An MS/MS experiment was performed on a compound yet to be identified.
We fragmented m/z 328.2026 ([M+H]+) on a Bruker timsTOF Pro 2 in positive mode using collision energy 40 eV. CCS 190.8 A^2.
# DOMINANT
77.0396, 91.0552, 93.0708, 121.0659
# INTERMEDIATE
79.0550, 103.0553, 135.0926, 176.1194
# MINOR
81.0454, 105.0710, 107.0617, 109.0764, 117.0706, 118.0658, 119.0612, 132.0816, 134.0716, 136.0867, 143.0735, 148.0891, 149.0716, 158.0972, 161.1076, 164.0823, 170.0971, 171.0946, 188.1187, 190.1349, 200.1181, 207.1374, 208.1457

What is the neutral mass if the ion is [M+H]+? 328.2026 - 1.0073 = 327.1953 Da.
formula_candidates=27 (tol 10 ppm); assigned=C19H25N3O2; error=+2.0 ppm; rdbe=9
With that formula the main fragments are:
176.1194 C10H14N3+, loss of C9H12O2
135.0926 C8H11N2+, loss of C11H15NO2
121.0659 C8H9O+, loss of C11H17N3O
105.0710 C8H9+, loss of C11H17N3O2
103.0553 C8H7+, loss of C11H19N3O2
93.0708 C7H9+, loss of C12H17N3O2
91.0552 C7H7+, loss of C12H19N3O2; benzyl/tropylium
79.0550 C6H7+, loss of C13H19N3O2
77.0396 C6H5+, loss of C13H21N3O2; phenyl
Putative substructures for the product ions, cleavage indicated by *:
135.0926 *C(*)c1cnn(CC2CC2)c1
121.0659 *Cc1ccc(CO)cc1
105.0710 *Cc1ccc(C*)cc1
103.0553 *Cc1ccc(C*)cc1
Everything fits OCc1ccc(CNC2CCOC2c2cnn(CC3CC3)c2)cc1, a C19H25N3O2 molecule.
